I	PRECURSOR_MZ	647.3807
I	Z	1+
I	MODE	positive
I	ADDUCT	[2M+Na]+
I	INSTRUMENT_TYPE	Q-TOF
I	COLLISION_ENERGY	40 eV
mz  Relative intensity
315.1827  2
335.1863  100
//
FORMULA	C15H25FN4O2
PRECURSOR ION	C30H50F2N8NaO4+
